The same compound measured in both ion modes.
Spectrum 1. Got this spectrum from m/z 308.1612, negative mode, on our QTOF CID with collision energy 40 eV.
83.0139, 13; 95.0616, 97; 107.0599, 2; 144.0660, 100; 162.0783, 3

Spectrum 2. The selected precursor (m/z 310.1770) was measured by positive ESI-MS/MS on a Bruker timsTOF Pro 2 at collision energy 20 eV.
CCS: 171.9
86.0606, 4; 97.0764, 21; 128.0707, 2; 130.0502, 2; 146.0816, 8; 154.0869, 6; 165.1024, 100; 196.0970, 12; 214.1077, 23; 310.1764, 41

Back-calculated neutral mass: 309.1685 from 308.1612 as [M-H]-, 309.1697 from 310.1770 as [M+H]+.
Deduce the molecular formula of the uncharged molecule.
C15H23N3O4
Label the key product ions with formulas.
from the [M-H]- precursor, 144.0660 C6H10NO3-, 95.0616 C5H7N2-, 83.0139 C4H3O2-
Annotated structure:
C1(CC(=O)O)COCCN1C(=O)CC(C)n1nc(C)cc1C
